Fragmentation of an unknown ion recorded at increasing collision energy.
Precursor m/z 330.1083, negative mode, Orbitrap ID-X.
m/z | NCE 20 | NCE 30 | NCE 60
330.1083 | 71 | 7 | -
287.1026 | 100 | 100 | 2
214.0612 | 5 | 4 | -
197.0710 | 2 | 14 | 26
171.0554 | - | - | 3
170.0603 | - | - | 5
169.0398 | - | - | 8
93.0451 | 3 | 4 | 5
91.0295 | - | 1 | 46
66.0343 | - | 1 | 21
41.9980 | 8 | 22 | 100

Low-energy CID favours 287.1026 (C15H15N2O4-), whereas high-energy CID favours 41.9980 (CNO-).
Adduct: [M-H]-
Fragments: 287.1026 C15H15N2O4-, 91.0295 C5H3N2-, 41.9980 CNO-
Formula: C16H17N3O5
Class: Nucleosides, nucleotides, and analogues > Pyrimidine nucleosides > Pyrimidine 2-deoxyribonucleosides
Smiles: c1ccccc1C(=O)Nc1ccn(C2CC(O)C(CO)O2)c(=O)n1
Name: N4-Benzoyl-2'-deoxycytidine
